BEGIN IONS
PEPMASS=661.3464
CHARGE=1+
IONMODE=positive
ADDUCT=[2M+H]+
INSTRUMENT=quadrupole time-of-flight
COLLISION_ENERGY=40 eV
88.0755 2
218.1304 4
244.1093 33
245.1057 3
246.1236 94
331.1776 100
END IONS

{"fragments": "331.1776 C17H23N4O3+, 246.1236 C13H16N3O2+, 244.1093 C13H14N3O2+", "formula": "C17H22N4O3", "rdbe": "9", "smiles": "CC(c1nc(-c2cc(CN3CCOCC3)c[nH]c2=O)no1)C1CC1"}
